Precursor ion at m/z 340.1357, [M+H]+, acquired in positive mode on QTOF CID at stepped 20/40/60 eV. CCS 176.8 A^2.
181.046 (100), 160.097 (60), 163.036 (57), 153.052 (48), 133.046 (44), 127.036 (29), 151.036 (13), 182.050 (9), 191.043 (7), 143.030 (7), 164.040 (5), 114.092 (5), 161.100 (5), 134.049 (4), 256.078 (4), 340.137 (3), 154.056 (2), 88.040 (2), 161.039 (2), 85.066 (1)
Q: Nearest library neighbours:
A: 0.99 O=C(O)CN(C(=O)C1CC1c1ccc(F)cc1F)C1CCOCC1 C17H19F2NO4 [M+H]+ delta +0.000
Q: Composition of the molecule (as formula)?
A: C17H19F2NO4
Q: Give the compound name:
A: 2-{1-[2-(3,4-difluorophenyl)cyclopropyl]-N-(oxan-4-yl)formamido}acetic acid
Q: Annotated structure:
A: O=C(O)CN(C(=O)C1CC1c1ccc(F)c(F)c1)C1CCOCC1
